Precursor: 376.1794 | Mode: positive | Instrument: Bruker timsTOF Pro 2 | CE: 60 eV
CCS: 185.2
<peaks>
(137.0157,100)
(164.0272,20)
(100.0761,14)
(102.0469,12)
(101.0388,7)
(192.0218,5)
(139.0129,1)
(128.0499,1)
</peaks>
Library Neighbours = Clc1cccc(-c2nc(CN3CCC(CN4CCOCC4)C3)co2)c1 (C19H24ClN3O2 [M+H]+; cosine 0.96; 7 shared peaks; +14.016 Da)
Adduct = [M+H]+
Candidate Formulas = C20H26ClN3O2 (+2.0 ppm), C10H24ClF2N9O2 (+3.1 ppm), C10H30ClN9S2 (-8.8 ppm); 72 CHNOPSFCl formulas within 10 ppm
Formula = C20H26ClN3O2
Fragments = 192.0218 C10H7ClNO+, 164.0272 C9H7ClN+, 100.0761 C5H10NO+
Diagnostic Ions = 100.0761 = methylene-morpholinium
Name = 4-[(1-{[2-(3-chlorophenyl)-1,3-oxazol-4-yl]methyl}piperidin-3-yl)methyl]morpholine
Smiles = Clc1cccc(-c2nc(CN3CCCC(CN4CCOCC4)C3)co2)c1
